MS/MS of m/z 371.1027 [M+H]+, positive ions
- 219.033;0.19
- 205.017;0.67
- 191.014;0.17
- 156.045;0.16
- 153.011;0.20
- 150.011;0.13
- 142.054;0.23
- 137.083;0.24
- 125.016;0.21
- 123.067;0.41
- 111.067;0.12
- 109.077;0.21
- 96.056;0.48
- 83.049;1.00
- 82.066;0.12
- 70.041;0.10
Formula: C17H15ClN6O2
Diagnostic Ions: 125.016 = chlorobenzyl
Groups: tertiary amine; benzene ring; furan; aryl chloride
Smiles: Cc1cc(Cl)cc2cc(-c3noc(C4Cn5cnnc5CN4C)n3)oc12
Instrument: Bruker timsTOF Pro 2
Collision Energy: 60 eV
Ccs: 193.4
